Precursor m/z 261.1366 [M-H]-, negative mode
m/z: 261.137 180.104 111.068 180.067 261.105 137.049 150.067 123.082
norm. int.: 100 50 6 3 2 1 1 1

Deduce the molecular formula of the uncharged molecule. C13H18N4O2
MS2 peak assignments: 180.104 C10H14NO2-, 111.068 C4H7N4-
Enter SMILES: o1c(C(C)C)cc(C(=O)N(C)Cc2ncn[nH]2)c1C
Instrument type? Orbitrap ID-X
Collision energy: NCE 20%
